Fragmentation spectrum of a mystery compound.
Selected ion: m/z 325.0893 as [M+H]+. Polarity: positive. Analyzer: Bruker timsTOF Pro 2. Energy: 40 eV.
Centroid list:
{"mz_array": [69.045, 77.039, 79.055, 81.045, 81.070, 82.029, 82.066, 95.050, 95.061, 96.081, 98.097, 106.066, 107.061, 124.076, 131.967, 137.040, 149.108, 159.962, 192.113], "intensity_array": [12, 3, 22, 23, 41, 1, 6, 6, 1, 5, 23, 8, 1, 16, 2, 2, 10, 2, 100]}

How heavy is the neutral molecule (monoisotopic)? 324.0812. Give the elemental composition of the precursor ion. C14H18ClN4OS+. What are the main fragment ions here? 192.113 C10H14N3O+, 149.108 C9H13N2+, 124.076 C7H10NO+, 98.097 C6H12N+, 81.070 C6H9+, 81.045 C4H5N2+, 79.055 C6H7+, 69.045 C3H5N2+. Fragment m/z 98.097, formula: C6H12N+. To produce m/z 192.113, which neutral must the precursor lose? C4H4ClNS. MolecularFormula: C14H17ClN4OS. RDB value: 8. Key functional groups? urea, piperidine, thiophene, pyrazole, aryl chloride. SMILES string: O=C(Nc1ccsc1Cl)N1CCC(Cn2cccn2)CC1. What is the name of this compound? N-(2-chlorothiophen-3-yl)-4-[(1H-pyrazol-1-yl)methyl]piperidine-1-carboxamide.
